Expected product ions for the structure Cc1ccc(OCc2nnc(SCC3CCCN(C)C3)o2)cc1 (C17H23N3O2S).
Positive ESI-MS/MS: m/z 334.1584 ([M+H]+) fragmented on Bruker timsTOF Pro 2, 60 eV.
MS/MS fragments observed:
faint, <5%: [79.0550 [C6H7+],113.0423 [C6H9S+]]
moderate, 5-30%: [70.0655 [C4H8N+],82.0656 [C5H8N+],84.0814 [C5H10N+],94.0652 [C6H8N+],98.0963 [C6H12N+]]
intense, >30%: [96.0814 [C6H10N+],97.0889 [C6H11N+],110.0969 [C7H12N+],112.1124 [C7H14N+],144.0845 [C7H14NS+]]
